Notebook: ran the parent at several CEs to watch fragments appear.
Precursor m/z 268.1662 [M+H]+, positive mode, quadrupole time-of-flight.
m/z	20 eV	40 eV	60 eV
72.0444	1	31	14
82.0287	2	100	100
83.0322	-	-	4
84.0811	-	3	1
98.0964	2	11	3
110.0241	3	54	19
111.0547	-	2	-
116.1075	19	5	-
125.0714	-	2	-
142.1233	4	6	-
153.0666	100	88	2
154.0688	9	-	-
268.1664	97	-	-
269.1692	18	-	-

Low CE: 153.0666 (C7H9N2O2+) most intense. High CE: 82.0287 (C4H4NO+) most intense.
1. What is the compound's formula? C13H21N3O3
2. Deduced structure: Cc1cc(C(=O)NCCN2CC(C)OC(C)C2)on1
